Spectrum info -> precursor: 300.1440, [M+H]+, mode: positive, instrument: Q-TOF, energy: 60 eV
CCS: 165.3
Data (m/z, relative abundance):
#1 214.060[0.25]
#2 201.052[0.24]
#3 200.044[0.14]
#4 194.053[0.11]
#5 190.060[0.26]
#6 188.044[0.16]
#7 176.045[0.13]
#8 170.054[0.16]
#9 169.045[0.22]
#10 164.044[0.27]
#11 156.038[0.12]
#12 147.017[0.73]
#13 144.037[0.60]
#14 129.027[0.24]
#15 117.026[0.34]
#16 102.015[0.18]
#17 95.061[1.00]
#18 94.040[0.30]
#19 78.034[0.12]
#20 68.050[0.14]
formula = C13H16F3N5
smiles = Cc1c(Nc2nccc(C(F)(F)F)n2)c(C)nn1C(C)C
